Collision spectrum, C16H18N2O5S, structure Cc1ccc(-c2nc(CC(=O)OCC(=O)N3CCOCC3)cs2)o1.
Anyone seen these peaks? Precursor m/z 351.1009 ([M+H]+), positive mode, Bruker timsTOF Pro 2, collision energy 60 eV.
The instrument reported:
70.995 98
72.991 5
88.075 29
100.076 18
108.045 84
123.027 5
136.022 10
150.038 13
164.016 6
178.032 100
180.030 7
206.027 9
